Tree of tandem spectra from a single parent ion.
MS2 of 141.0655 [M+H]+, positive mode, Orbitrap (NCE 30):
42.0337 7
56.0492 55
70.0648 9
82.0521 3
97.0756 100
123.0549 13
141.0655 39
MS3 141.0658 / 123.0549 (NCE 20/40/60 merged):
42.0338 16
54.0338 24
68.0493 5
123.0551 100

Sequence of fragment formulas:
C6H9N2O2+, minus H2O gives C6H7N2O+
1. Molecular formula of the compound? C6H8N2O2
2. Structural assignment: Cc1cnn(C)c1C(=O)O
